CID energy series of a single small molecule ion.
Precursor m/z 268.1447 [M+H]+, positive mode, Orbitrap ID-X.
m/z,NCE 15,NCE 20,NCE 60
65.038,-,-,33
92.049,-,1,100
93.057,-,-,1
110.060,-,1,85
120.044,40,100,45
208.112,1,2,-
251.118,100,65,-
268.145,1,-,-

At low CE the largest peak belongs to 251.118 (C16H15N2O+); by high CE, 92.049 (C6H6N+) is largest.
- Which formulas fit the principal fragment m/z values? 251.118 C16H15N2O+, 120.044 C7H6NO+, 92.049 C6H6N+
- What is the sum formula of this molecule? C16H17N3O
- SMILES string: C1(NC(=O)c2cncc(C)c2)Cc2ccccc2C1N
